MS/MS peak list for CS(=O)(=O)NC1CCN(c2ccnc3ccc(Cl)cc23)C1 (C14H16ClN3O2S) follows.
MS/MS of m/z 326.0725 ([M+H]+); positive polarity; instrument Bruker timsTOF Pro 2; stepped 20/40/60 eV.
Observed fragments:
155.0612 ... 3 / 156.0685 ... 7
163.0190 ... 5 / 164.0260 ... 2
168.0687 ... 3 / 177.0348 ... 5
190.0366 ... 4 / 191.0377 ... 48
203.0377 ... 24 / 205.0529 ... 6
219.0654 ... 7 / 229.0536 ... 3
231.0690 ... 2 / 246.0800 ... 15
326.0736 ... 100
